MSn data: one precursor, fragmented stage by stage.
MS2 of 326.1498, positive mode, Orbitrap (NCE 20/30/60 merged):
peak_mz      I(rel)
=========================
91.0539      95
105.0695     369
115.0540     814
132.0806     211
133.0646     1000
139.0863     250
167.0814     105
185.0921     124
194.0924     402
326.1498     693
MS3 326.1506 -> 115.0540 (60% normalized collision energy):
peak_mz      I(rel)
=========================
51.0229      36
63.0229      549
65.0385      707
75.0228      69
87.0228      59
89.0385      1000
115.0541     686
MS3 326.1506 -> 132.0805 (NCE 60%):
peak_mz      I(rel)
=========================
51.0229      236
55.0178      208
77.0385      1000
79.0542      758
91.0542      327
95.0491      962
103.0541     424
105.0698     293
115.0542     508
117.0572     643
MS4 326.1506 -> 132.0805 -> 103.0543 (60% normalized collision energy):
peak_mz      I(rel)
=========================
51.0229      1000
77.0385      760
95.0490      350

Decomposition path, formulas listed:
C18H20N3O3+ -(C9H13N3O3)-> C9H7+
C18H20N3O3+ -(C9H10N2O3)-> C9H10N+ -(CH3N)-> C8H7+
adduct: [M+H-H2O]+
formula: C18H21N3O4
smiles: O=C(CN1C(=O)NC2(CCCC2)C1=O)NC1c2ccccc2CC1O
